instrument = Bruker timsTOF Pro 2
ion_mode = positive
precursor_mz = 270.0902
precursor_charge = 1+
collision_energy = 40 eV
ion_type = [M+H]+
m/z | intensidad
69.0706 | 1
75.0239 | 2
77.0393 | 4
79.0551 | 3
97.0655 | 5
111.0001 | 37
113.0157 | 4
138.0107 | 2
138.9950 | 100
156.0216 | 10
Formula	C13H16ClNO3
Precursor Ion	C13H17ClNO3+
Diagnostic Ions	77.0393 = phenyl
Groups	amide, alcohol, benzene ring, aryl chloride
Smiles	Clc1ccc(C(=O)NC2(CCO)CCOC2)cc1
